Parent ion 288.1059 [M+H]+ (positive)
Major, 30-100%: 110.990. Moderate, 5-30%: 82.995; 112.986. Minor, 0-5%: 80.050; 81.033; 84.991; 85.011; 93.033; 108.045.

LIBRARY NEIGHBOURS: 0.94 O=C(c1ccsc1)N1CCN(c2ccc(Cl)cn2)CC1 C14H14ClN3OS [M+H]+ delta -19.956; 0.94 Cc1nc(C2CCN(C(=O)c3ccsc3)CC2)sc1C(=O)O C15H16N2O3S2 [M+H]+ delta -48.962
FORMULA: C16H17NO2S
PRECURSOR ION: C16H18NO2S+
SMILES: O=C(Nc1cccc(OC2CCCC2)c1)c1ccsc1
INSTRUMENT: Bruker timsTOF Pro 2
COLLISION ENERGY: 60 eV
CCS: 173.1
